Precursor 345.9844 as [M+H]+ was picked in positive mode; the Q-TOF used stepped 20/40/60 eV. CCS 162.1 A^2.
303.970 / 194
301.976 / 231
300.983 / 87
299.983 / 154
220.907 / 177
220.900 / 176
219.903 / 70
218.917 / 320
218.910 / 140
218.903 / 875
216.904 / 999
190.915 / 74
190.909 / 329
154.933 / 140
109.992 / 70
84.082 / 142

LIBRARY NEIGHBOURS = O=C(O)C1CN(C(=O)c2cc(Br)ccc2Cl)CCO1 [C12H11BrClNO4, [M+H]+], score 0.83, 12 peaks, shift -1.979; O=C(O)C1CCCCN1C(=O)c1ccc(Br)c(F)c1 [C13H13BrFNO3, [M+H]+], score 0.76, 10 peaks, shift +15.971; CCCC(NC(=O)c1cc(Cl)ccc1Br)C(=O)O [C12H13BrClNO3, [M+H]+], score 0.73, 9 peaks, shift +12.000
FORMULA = C13H13BrClNO3
FRAGMENTS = 216.904 C7H3BrClO+; 109.992 C6H3Cl+; 84.082 C5H10N+
GROUPS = carboxylic acid; amide; benzene ring; aryl chloride; aryl bromide
SMILES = c1cc(Cl)cc(C(=O)NC2(C(=O)O)CCCC2)c1Br
